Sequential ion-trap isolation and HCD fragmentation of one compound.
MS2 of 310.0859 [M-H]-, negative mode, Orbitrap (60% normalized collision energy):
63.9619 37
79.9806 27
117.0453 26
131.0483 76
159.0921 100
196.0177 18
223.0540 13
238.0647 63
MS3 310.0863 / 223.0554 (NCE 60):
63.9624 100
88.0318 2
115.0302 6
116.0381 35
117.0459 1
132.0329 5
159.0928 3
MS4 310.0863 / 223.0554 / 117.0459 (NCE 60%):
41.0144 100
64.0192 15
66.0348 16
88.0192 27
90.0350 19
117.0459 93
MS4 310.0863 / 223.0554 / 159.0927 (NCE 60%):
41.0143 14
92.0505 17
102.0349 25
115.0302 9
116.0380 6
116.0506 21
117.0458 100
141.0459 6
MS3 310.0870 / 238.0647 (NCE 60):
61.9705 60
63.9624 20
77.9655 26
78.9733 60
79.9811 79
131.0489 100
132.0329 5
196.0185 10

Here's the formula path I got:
C13H16N3O4S-, minus C3H5NO2 gives C10H11N2O2S-, minus C3H6O2S gives C7H5N2-
C13H16N3O4S-, minus C3H5NO2 gives C10H11N2O2S-, minus O2S gives C10H11N2-
C13H16N3O4S-, minus C3H4O2 gives C10H12N3O2S-
FORMULA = C13H17N3O4S
SMILES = C(=O)(O)C(C)NS(=O)(=O)c1ccc2c(cnn2C(C)C)c1
